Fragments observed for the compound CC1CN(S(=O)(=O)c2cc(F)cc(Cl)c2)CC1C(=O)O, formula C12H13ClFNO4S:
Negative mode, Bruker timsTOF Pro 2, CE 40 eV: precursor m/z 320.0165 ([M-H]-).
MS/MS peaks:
128.9908 ... 26 <C6H3ClF-> | 144.0020 ... 7 | 192.9528 ... 100 <C6H3ClFO2S-> | 207.9653 ... 12 <C6H4ClFNO2S-> | 276.0275 ... 11 <C11H12ClFNO2S->
Collision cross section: 174.1
